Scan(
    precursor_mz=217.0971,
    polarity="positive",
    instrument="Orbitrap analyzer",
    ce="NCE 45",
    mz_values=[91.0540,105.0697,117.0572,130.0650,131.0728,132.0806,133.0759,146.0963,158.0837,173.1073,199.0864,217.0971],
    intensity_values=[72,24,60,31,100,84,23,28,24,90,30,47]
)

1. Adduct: [M+H]+
2. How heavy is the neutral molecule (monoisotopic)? 216.0899
3. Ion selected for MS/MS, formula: C12H13N2O2+
4. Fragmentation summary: 199.0864 C12H11N2O+, 173.1073 C11H13N2+, 91.0540 C7H7+
5. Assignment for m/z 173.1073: C11H13N2+
6. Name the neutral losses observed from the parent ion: H2O (water) to 199.0864; CO2 (carbon dioxide) to 173.1073
7. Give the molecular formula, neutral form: C12H12N2O2
8. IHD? 8
9. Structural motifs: carboxylic acid, benzene ring, pyrazole
10. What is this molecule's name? 5-methyl-1-(3-methylphenyl)-1H-pyrazole-4-carboxylic acid
11. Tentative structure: Cc1cccc(-n2ncc(C(=O)O)c2C)c1
